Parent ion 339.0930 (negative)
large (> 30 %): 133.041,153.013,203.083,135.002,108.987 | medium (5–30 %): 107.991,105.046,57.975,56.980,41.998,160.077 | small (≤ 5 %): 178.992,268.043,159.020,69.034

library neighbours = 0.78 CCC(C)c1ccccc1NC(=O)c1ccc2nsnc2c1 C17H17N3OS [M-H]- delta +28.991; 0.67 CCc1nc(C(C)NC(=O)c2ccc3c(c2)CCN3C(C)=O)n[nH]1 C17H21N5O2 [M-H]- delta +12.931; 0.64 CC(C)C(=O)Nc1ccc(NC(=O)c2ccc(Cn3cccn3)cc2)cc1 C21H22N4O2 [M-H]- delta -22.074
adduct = [M-H]-
formula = C17H16N4O2S
precursor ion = C17H15N4O2S-
fragments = 203.083 C11H11N2O2-, 135.002 C6H3N2S-, 133.041 C7H5N2O-
diagnostic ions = 41.998 = cyanate
smiles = CCCC(=O)Nc1ccc(NC(=O)c2ccc3nsnc3c2)cc1
instrument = Orbitrap ID-X
collision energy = NCE 60
